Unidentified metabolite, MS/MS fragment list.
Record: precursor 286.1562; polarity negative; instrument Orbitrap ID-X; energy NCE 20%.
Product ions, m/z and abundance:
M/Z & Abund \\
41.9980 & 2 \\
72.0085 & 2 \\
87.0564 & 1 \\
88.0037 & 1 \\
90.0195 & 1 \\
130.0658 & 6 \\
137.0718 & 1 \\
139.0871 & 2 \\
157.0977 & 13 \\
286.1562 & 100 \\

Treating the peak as [M-H]- leaves a neutral of 286.1562 + 1.0073 = 287.1635 Da.
Candidates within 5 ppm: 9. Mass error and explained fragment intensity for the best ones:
C7H23FN7O2P 0.0 ppm, 81%
C16H21N3O2 +0.3 ppm, 93%
C9H21N9S -2.0 ppm, 21%
C13H22FN3O3 -3.6 ppm, 79%
Formula C16H21N3O2 matches the most product ion signal (+0.3 ppm, 8 rings plus double bonds).
Going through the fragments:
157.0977 C7H13N2O2-, loss of C9H7N
130.0658 C9H8N-, loss of C7H12N2O2
Substructure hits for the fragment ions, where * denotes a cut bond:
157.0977 *C(N)C(=O)N1CCCC(O)C1
130.0658 *Cc1c[nH]c2ccccc12
Compound: NC(Cc1c[nH]c2ccccc12)C(=O)N1CCCC(O)C1; Formula: C16H21N3O2
